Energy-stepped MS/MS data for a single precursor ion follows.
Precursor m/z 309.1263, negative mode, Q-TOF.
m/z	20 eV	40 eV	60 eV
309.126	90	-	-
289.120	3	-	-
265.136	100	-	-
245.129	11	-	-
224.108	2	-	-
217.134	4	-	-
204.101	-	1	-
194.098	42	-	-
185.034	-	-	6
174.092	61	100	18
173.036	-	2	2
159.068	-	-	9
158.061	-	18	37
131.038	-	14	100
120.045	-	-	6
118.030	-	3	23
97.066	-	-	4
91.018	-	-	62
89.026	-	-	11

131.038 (C8H5NO-) becomes the base peak at high energy, while 265.136 (C14H18FN2O2-) holds that role at low energy.
1. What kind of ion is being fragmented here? [M-H]-
2. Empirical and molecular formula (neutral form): C15H19FN2O4
3. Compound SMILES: CC(C)CC(=O)Nc1ccc(C(=O)NC(C)C(=O)O)cc1F
4. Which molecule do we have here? (2S)-2-{[3-fluoro-4-(3-methylbutanamido)phenyl]formamido}propanoic acid
